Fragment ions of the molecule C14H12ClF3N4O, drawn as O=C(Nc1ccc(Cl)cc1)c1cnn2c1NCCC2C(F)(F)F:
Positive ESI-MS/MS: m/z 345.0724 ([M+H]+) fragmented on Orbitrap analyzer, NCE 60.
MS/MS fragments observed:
TALL, >30%: 122.035 [C5H4N3O+] 140.045 | MEDIUM, 5-30%: 95.024 [C4H3N2O+] 96.056 [C4H6N3+] 218.054 [C8H7F3N3O+] 231.043 [C11H8ClN4+] | SHORT, <5%: 68.013 94.040 [C4H4N3+] 126.010 [C6H5ClN+] 138.011 [C7H5ClN+] 165.021
